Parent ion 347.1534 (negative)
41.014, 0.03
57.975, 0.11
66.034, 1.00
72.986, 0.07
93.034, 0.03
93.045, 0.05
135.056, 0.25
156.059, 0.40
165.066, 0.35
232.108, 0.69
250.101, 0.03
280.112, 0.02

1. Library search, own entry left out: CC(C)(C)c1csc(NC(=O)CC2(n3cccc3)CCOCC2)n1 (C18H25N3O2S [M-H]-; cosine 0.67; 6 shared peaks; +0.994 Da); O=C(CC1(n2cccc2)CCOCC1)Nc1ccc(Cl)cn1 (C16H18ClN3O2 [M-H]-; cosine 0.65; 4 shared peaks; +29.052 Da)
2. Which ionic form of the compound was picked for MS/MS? [M-H]-
3. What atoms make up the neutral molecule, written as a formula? C17H24N4O2S
4. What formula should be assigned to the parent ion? C17H23N4O2S-
5. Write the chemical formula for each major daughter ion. 250.101 C12H16N3OS-; 156.059 C6H10N3S-; 135.056 C7H7N2O-; 66.034 C4H4N-
6. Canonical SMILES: CC(C)Cc1nnc(NC(=O)CC2(n3cccc3)CCOCC2)s1
7. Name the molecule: EiM08-38804
8. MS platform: Orbitrap ID-X
9. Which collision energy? NCE 60
